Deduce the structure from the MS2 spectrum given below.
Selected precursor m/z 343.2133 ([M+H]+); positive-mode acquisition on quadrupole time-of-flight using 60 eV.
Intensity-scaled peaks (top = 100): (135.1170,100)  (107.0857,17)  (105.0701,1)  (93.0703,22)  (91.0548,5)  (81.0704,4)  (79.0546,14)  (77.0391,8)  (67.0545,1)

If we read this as [M+H]+, the neutral should be 343.2133 - 1.0073 = 342.2060 Da.
The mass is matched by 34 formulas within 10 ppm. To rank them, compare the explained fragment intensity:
C12H26N10S -0.7 ppm, 100%
C19H26N4O2 +1.3 ppm, 100%
C18H30O6 +5.2 ppm, 100%
C15H22N10 +9.2 ppm, 100%
Fragment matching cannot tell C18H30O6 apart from C19H26N4O2; the correct formula is C19H26N4O2 (+1.3 ppm, RDBE 9).
Main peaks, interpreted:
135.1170 C10H15+, loss of C9H12N4O2
107.0857 C8H11+, loss of C11H16N4O2
93.0703 C7H9+, loss of C12H18N4O2
81.0704 C6H9+, loss of C13H18N4O2
79.0546 C6H7+, loss of C13H20N4O2
Substructure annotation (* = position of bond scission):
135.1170 *C12CC3CC(CC(C3)C1)C2
It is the C19H26N4O2 compound drawn as O=C(N1CCCC1C(=O)Nc1cn[nH]c1)C12CC3CC(CC(C3)C1)C2.
